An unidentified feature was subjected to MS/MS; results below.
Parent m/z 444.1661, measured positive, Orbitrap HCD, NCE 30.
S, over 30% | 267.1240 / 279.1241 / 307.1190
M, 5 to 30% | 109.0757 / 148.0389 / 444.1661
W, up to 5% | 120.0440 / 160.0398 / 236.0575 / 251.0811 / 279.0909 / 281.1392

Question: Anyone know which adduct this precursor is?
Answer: [M+H]+
Question: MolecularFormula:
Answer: C24H21N5O4
Question: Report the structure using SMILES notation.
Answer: Cc1cc(C)n(-c2nc(-c3ccccc3)cc(=O)n2CC(=O)Nc2ccc3c(c2)OCO3)n1
